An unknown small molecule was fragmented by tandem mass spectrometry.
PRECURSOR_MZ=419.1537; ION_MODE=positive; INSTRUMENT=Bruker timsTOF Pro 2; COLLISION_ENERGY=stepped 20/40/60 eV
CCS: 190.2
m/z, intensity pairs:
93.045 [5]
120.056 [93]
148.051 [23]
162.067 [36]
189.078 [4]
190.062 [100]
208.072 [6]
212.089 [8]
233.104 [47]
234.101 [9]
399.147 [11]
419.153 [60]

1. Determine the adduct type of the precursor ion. [M+H]+
2. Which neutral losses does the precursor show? FH (hydrogen fluoride) to 399.147
3. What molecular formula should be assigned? C20H20F2N4O4
4. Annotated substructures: amide, benzene ring, morpholine, pyrazole
5. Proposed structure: Cc1oc(-c2cnn(C)c2)nc1C(=O)N1CCOC(c2cccc(OC(F)F)c2)C1
